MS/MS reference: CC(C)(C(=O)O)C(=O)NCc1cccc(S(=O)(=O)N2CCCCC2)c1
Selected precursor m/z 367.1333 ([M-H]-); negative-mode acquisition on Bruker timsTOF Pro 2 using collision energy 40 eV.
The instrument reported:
323.1436(99) <C16H23N2O3S->|296.1330(3)|280.1378(35)|255.0821(2) <C11H15N2O3S->|253.1004(3) <C12H17N2O2S->|240.0697(38) <C11H14NO3S->|239.0617(9)|224.0750(6) <C11H14NO2S->|196.0567(100) <C10H12O2S->|196.0074(16) <C8H6NO3S->|195.0488(8) <C10H11O2S->|181.0334(37) <C9H9O2S->|177.9972(6) <C8H4NO2S->|176.1078(16) <C11H14NO->|175.1005(12) <C11H13NO->|168.0221(68)|154.0099(4) <C7H6O2S->|148.0439(84) <C5H10NO2S->|86.0612(3) <C4H8NO->|64.9702(2) <HO2S->
